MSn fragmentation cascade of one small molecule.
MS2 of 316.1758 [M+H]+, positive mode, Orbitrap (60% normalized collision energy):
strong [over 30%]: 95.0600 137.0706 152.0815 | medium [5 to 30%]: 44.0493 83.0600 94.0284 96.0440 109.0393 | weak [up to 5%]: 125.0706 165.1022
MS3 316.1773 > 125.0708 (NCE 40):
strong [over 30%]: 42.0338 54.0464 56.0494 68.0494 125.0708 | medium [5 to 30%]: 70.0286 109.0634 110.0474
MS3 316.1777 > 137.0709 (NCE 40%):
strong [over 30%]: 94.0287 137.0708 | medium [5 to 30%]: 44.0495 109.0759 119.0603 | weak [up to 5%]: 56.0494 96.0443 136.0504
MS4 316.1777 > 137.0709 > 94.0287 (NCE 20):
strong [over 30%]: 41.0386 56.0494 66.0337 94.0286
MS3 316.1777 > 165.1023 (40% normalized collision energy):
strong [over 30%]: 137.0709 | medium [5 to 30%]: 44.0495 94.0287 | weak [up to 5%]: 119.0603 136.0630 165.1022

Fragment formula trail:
C16H22N5O2+ -(C9H13N3O)-> C7H9N2O+ -(C2H5N)-> C5H4NO+
C16H22N5O2+ -(C7H9N3O)-> C9H13N2O+
- Give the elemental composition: C16H21N5O2
- Enter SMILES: CCOc1cccc(N2CCN(c3nccc(OC)n3)CC2)n1
